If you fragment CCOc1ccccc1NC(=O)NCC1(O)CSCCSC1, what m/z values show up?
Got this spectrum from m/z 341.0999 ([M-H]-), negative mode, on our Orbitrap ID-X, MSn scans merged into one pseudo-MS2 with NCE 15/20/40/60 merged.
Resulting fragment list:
41.998;1000 "CNO-"
204.015;683 "C7H10NO2S2-"
58.996;170 "C2H3S-"
108.045;85 "C6H6NO-"
107.037;43 "C6H5NO-"
160.026;40 "C6H10NS2-"
100.023;33 "C4H6NS-"
98.025;26 "C4H4NO2-"
